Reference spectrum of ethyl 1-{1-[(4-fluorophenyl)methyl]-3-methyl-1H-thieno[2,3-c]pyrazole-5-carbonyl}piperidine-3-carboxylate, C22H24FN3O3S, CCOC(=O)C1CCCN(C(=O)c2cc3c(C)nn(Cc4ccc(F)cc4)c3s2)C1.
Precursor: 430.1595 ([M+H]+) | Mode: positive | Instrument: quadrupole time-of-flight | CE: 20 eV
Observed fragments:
- [273.050, 999]
- [430.160, 438]
- [184.098, 183]
- [156.103, 65]
- [275.046, 63]
- [384.118, 39]
Collision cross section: 204.8
